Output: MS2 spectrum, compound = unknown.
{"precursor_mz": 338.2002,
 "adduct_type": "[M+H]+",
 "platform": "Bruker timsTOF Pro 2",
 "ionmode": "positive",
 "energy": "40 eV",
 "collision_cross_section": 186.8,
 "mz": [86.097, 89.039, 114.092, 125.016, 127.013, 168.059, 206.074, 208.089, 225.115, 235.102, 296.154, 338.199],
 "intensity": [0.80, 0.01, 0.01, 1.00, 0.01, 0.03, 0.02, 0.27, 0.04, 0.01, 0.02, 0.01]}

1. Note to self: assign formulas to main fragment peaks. 208.089 C12H15ClN+, 125.016 C7H6Cl+, 86.097 C5H12N+
2. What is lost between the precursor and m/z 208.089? C6H14N2O
3. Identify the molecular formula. C18H28ClN3O
4. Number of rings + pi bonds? 6
5. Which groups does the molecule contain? amide, tertiary amine, benzene ring, piperidine, aryl chloride
6. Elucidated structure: CC(C)N(C)CC(=O)NC1CCN(Cc2ccc(Cl)cc2)CC1
